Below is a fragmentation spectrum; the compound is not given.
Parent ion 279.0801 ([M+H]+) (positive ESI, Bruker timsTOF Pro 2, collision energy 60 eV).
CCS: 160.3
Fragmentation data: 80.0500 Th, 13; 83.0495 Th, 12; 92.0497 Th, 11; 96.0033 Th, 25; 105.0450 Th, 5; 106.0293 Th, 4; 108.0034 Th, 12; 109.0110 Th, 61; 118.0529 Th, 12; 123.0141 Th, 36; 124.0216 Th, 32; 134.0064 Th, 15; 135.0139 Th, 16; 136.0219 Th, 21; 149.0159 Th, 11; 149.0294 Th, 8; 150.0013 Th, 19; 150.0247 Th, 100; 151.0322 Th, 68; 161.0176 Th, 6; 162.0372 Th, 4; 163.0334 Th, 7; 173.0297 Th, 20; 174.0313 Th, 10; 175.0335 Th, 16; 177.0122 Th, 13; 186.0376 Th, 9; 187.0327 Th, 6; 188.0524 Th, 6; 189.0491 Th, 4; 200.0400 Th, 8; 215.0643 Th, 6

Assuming [M+H]+, subtracting the adduct gives 279.0801 - 1.0073 = 278.0728 Da for the neutral.
Searched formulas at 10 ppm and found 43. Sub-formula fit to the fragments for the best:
C13H14N2O3S +1.1 ppm, 84%
C7H15N6O2PS +4.8 ppm, 80%
C11H11FN6S -7.8 ppm, 75%
The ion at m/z 215.0643 discriminates the candidates: C13H14N2O3S gives C12H11N2S+, while C7H15N6O2PS offers no subformula.
Fragment-based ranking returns C13H14N2O3S; error = +1.1 ppm, RDBE = 8.
Fragment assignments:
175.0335 C9H7N2S+, loss of C4H8O3
173.0297 C10H7NS+, loss of C3H8NO3
151.0322 C7H7N2S+, loss of C6H8O3
150.0247 C7H6N2S+, loss of C6H9O3
136.0219 C7H6NS+, loss of C6H9NO3
135.0139 C7H5NS+, loss of C6H10NO3
134.0064 C7H4NS+, loss of C6H11NO3
83.0495 C5H7O+, loss of C8H8N2O2S
80.0500 C5H6N+, loss of C8H9NO3S
Explained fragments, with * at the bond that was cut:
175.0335 *CC(*)Nc1nc2ccccc2s1
151.0322 *Nc1nc2ccccc2s1
150.0247 *Nc1nc2ccccc2s1
136.0219 *c1nc2ccccc2s1
Verdict: O=C(O)C1CC(O)C(Nc2nc3ccccc3s2)C1 (formula C13H14N2O3S).
